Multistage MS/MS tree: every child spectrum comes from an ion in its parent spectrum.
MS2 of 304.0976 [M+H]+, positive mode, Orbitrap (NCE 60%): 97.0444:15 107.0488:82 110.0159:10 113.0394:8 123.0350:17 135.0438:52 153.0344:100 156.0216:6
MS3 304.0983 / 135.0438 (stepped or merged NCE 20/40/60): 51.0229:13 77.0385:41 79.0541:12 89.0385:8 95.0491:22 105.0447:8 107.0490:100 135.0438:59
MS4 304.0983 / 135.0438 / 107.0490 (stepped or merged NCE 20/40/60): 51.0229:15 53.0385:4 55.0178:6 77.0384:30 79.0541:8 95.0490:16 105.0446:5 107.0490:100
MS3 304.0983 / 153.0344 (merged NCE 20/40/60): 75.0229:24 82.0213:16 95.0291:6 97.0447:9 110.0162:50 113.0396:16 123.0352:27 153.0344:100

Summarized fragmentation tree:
C16H15FNO4+, minus C8H8FNO2 gives C8H7O2+, minus CO gives C7H7O+
C16H15FNO4+, minus C8H9NO2 gives C8H6FO2+
- So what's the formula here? C16H14FNO4
- SMILES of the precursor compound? C(NC(=O)c1cc(F)ccc1OC)c1ccc(C(=O)O)cc1
